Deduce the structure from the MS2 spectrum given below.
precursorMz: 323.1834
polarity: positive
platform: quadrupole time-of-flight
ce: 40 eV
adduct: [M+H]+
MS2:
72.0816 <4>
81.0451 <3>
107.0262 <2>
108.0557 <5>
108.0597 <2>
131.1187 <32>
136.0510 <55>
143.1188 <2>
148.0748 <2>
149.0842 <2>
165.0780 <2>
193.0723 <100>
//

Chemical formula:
C14H22N6O3
Top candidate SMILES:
CC(C)NC(=O)CN(C)Cc1nc2c(=O)n(C)c(=O)n(C)c2[nH]1
Exam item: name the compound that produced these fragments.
2-{[(1,3-dimethyl-2,6-dioxo-2,3,6,9-tetrahydro-1H-purin-8-yl)methyl](methyl)amino}-N-(propan-2-yl)acetamide
